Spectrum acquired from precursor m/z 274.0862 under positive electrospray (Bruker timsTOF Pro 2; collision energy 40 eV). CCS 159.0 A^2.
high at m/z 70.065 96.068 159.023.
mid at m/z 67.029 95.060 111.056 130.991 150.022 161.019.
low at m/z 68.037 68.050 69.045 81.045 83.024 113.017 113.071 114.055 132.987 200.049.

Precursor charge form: [M+H]+
Suggest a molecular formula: C10H15N3O4S
SMILES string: CCn1cc(S(=O)(=O)N2CCCC2C(=O)O)cn1
